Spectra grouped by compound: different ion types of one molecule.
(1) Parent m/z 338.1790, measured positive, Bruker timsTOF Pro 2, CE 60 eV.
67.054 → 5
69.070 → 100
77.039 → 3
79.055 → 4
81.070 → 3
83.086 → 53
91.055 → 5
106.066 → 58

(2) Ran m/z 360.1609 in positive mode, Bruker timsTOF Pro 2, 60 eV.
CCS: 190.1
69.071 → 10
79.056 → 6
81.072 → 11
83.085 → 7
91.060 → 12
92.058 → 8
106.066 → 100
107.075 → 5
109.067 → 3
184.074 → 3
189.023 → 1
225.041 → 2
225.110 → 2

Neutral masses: 337.1717 from 338.1790 as [M+H]+; 337.1717 from 360.1609 as [M+Na]+.
Q: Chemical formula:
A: C18H27NO3S
Q: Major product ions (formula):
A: from the [M+Na]+ precursor, 106.066 C7H8N+, 83.085 C6H11+, 81.072 C6H9+, 79.056 C6H7+, 69.071 C5H9+
Q: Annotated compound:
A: N-[2-(methanesulfonylmethyl)phenyl]-3,3,5-trimethylcyclohexane-1-carboxamide
Q: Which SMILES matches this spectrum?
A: CC1CC(C(=O)Nc2ccccc2CS(C)(=O)=O)CC(C)(C)C1
